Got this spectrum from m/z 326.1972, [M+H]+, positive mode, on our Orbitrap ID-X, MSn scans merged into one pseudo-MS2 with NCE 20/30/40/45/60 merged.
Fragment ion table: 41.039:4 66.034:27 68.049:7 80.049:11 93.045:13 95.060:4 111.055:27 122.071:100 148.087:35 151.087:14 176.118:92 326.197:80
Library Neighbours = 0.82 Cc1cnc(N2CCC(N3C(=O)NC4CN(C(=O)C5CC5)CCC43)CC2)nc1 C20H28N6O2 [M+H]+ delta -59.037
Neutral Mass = 325.1903
Formula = C18H23N5O
Fragments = 176.118 C10H14N3+, 151.087 C8H11N2O+, 148.087 C8H10N3+, 122.071 C6H8N3+, 93.045 C5H5N2+
Smiles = Cc1ccnc(N2CCC(n3nc4c(cc3=O)CCCC4)CC2)n1
